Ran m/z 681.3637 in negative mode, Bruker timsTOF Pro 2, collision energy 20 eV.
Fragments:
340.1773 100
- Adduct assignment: [2M-H]-
- Formula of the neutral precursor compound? C18H23N5O2
- Elemental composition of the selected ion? C36H45N10O4-
- What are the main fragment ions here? 340.1773 C18H22N5O2-
